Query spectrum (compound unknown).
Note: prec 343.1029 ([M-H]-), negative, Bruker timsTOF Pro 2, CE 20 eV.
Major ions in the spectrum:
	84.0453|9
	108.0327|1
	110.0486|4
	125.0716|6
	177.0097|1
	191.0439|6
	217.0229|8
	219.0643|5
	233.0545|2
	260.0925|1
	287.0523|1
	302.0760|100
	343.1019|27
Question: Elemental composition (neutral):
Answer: C14H15F3N4O3
Question: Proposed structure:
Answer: Cc1noc(C)c1N(C)C(=O)Nc1ccc(OCC(F)(F)F)nc1
